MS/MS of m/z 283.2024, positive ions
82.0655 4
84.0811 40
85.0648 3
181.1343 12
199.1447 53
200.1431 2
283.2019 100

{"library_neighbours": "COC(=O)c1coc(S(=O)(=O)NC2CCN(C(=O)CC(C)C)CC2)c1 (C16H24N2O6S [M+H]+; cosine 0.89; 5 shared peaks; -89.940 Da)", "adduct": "[M+H]+", "neutral_mass": "282.1943", "formula": "C15H26N2O3", "smiles": "CC(C)(C)C(=O)N1CCC(NC(=O)C2CCOC2)CC1", "name": "N-[1-(2,2-dimethylpropanoyl)piperidin-4-yl]oxolane-3-carboxamide", "instrument": "Bruker timsTOF Pro 2", "collision_energy": "20 eV", "ccs": "166.7"}
